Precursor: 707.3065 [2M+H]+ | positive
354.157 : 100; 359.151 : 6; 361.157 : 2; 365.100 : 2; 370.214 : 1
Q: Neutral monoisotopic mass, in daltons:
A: 353.1488
Q: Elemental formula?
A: C18H19N5O3
Q: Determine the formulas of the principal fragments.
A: 354.157 C18H20N5O3+
Q: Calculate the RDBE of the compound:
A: 12
Q: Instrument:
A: Bruker timsTOF Pro 2
Q: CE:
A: 20 eV
Q: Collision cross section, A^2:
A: 261.3
